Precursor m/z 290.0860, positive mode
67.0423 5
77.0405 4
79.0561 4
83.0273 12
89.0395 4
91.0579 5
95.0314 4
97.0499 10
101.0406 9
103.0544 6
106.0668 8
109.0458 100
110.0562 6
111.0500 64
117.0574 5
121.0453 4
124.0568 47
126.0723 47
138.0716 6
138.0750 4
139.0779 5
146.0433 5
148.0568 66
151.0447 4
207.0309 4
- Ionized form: [M+H]+
- Possible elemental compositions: C12H16FNO4S (+1.1 ppm), C11H15NO8 (-3.6 ppm), C13H9F2N5O (+4.2 ppm), C8H16FNO9 (-7.6 ppm); 38 CHNOPSFCl formulas within 10 ppm
- Which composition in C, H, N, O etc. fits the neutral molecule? C12H16FNO4S
- Assign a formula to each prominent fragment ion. 148.0568 C9H7FN+; 138.0716 C8H9FN+; 126.0723 C7H9FN+; 124.0568 C7H7FN+; 109.0458 C7H6F+
- Which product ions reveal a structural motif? 109.0458 = fluorobenzyl
- Tentative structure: c1cc(F)cc(NC(=O)CS(=O)(=O)CCOC)c1C
- Which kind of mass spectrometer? Bruker timsTOF Pro 2
- Which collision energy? 60 eV
- Collision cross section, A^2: 161.9
